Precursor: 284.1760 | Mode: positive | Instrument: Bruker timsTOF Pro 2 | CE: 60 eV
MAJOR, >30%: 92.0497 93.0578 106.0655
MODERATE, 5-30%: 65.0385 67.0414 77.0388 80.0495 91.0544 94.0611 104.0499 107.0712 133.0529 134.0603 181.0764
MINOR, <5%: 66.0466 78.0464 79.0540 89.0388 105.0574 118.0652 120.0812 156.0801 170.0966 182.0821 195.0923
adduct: [M+H]+
fragments: 181.0764 C12H9N2+; 134.0603 C8H8NO+; 107.0712 C7H9N+; 106.0655 C7H8N+; 104.0499 C7H6N+; 93.0578 C6H7N+; 92.0497 C6H6N+; 80.0495 C5H6N+
formula: C17H21N3O
groups: amide; aniline nitrogen; benzene ring; pyridine
smiles: Cc1cc(NCc2ccncc2)ccc1C(=O)NC(C)C
